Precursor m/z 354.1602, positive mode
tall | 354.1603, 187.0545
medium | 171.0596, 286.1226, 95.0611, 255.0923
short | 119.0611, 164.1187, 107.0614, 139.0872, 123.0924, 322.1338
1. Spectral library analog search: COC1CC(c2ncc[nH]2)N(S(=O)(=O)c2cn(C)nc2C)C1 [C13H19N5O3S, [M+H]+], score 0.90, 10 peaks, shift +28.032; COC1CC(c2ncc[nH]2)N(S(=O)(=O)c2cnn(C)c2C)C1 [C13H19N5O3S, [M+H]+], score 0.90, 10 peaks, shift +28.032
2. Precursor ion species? [M+H]+
3. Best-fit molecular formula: C15H23N5O3S
4. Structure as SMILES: CCn1nc(C)c(S(=O)(=O)N2CC(OC)CC2c2ncc[nH]2)c1C
5. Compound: 1-ethyl-4-{[(4R)-2-(1H-imidazol-2-yl)-4-methoxypyrrolidin-1-yl]sulfonyl}-3,5-dimethyl-1H-pyrazole
6. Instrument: Bruker timsTOF Pro 2
7. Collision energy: stepped 20/40/60 eV
8. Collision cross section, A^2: 177.4
